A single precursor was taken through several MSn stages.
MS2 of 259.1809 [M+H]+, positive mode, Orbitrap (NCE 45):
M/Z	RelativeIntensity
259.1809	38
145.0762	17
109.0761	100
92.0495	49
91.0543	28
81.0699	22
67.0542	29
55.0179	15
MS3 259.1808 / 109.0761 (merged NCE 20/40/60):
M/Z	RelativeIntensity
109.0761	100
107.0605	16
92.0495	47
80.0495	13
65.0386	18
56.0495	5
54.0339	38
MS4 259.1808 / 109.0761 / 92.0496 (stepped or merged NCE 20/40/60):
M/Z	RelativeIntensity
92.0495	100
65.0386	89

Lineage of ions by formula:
C16H23N2O+, minus C10H14O gives C6H9N2+, minus H3N gives C6H6N+
Q: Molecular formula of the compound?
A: C16H22N2O
Q: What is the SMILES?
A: O=C(NCc1cccnc1)C1CC1C1CCCCC1
